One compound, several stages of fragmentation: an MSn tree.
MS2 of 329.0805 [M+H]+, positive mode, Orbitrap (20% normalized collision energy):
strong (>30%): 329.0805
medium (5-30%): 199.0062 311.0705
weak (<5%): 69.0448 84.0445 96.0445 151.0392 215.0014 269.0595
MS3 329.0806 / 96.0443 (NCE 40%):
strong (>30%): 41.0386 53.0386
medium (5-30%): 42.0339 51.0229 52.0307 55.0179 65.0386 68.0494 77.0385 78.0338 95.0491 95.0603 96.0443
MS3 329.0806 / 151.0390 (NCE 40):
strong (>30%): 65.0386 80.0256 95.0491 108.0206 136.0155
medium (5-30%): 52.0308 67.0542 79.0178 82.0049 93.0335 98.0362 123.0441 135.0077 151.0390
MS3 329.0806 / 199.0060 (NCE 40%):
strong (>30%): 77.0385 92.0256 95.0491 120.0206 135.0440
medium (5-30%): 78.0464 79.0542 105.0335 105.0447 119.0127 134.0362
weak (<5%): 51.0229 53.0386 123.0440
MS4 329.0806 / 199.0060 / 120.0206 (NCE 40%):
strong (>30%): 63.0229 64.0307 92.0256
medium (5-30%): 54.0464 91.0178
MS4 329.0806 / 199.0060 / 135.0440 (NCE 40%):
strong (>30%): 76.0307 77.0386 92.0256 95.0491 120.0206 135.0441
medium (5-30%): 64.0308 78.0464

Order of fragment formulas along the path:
C13H17N2O6S+, minus C8H11NO5S gives C5H6NO+
C13H17N2O6S+, minus C5H10N2O3S gives C8H7O3+
C13H17N2O6S+, minus C5H10N2O2 gives C8H7O4S+, minus CH3O2S gives C7H4O2+
C13H17N2O6S+, minus C5H10N2O2 gives C8H7O4S+, minus O2S gives C8H7O2+
Empirical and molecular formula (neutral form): C13H16N2O6S. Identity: 2-methoxy-5-[(1-methyl-5-oxopyrrolidin-3-yl)sulfamoyl]benzoic acid. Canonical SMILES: COc1ccc(S(=O)(=O)NC2CC(=O)N(C)C2)cc1C(=O)O.
